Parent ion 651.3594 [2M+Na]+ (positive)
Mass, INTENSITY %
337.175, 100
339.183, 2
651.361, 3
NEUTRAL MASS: 314.1855
FORMULA: C16H22N6O
FRAGMENTS: 337.175 C16H22N6NaO+
INSTRUMENT: Bruker timsTOF Pro 2
COLLISION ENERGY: 20 eV
CCS: 261.9
